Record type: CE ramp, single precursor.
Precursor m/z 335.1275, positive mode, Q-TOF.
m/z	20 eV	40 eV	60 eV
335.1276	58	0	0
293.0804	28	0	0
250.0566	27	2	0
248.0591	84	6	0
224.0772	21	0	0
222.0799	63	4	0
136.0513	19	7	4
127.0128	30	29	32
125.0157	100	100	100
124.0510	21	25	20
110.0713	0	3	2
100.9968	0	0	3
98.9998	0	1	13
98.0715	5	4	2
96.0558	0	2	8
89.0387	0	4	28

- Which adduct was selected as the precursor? [M+H]+
- MolecularFormula: C16H19ClN4O2
- What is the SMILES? CC(C)N(Cc1cccc(Cl)c1)C(=O)C(=O)Nc1ccn(C)n1
